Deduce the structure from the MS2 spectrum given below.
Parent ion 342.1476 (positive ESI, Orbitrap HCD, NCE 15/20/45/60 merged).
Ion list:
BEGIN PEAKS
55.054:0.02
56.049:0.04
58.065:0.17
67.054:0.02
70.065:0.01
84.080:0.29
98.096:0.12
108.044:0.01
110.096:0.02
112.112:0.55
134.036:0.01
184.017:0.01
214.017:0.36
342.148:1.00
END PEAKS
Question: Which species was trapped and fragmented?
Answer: [M+H]+
Question: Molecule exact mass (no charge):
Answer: 341.1409
Question: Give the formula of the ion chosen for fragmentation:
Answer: C15H24N3O4S+
Question: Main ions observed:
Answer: 214.017 C8H8NO4S+, 112.112 C7H14N+, 84.080 C5H10N+
Question: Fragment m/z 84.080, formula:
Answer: C5H10N+
Question: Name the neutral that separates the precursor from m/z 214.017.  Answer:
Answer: C7H16N2
Question: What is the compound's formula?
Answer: C15H23N3O4S
Question: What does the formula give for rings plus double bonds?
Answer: 6
Question: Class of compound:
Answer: Benzenesulfonamides
Question: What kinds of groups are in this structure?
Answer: amide; methoxy; tertiary amine; sulfonamide; benzene ring; pyrrolidine
Question: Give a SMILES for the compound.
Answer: CCN1CCCC1CNC(=O)c1cc(S(N)(=O)=O)ccc1OC
Question: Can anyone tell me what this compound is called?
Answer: Levosulpiride
